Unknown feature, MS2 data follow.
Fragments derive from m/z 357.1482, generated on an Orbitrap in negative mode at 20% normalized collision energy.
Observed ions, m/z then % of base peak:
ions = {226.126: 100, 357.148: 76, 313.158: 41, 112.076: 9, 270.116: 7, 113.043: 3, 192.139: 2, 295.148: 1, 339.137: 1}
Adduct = [M-H]-
Neutral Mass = 358.1562
Precursor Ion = C16H25N2O5S-
Fragments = 313.158 C15H25N2O3S-; 226.126 C12H20NOS-; 112.076 C6H10NO-
Neutral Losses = CO2 (carbon dioxide) to 313.158
Formula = C16H26N2O5S
Rdbe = 5
Class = Carboxylic acids and derivatives / Amino acids, peptides, and analogues
Groups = carboxylic acid, amide, primary amine, thioether
Smiles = N(C(=O)C1CC1(C)C)C(=CCCCCSCC(N)C(=O)O)C(=O)O
Name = Cilastatin
